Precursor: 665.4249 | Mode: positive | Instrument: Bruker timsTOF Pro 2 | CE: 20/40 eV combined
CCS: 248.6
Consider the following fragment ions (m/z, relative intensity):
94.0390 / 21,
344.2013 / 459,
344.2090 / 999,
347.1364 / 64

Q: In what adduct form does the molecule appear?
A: [2M+Na]+
Q: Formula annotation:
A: C16H27N5O2
Q: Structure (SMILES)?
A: CN(C)C(=O)N1CCN(C(=O)c2ccnn2C(CC)CC)CC1
